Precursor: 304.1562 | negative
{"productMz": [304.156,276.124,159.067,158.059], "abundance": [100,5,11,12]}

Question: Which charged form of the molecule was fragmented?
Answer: [M-H]-
Question: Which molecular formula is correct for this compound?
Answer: C18H19N5
Question: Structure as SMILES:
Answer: c1cc(NCc2ccc(C3CCC3)nc2)cc(-c2ncn[nH]2)c1
Question: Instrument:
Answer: Orbitrap ID-X
Question: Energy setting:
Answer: NCE 20
